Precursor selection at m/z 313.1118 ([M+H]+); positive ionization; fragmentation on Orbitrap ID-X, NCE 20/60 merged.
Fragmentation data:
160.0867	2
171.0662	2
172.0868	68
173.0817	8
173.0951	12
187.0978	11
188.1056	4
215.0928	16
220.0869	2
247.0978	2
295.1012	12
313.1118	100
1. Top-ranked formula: C16H16N4OS
2. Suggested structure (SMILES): Cn1nc(-c2ccncc2)cc1CNC(=O)Cc1cccs1
